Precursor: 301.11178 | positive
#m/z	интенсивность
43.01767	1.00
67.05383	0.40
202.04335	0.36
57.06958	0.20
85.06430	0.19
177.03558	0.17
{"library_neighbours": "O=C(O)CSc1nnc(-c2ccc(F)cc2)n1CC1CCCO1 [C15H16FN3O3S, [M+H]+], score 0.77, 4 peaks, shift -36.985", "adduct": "[M+H]+", "formula": "C15H16N4OS", "fragments": "202.04335 C10H8N3S+; 67.05383 C5H7+; 43.01767 C2H3O+", "diagnostic_ions": "57.06958 = butyl cation", "smiles": "N#CCSc1nc(NCC2CCCO2)c2ccccc2n1", "name": "2-[4-(oxolan-2-ylmethylamino)quinazolin-2-yl]sulfanylacetonitrile", "instrument": "Orbitrap ID-X", "collision_energy": "60% (normalized)"}
